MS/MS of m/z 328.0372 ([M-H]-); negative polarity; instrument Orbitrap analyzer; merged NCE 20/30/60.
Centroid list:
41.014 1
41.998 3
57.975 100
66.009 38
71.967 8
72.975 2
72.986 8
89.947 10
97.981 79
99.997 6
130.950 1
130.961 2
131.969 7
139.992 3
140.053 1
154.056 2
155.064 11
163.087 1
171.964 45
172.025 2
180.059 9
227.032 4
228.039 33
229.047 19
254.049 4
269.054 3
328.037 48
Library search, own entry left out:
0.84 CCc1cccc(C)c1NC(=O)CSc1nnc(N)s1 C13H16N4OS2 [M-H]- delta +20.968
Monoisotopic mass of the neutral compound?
329.0439
Candidate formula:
C11H15N5OS3
Product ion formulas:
171.964 C4H2N3OS2-, 97.981 C2N3S-, 57.975 CNS-
Does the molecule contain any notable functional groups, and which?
amide, thioether, thiazole
Structure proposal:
CC(C)(C)c1csc(NC(=O)CSc2nnc(N)s2)n1
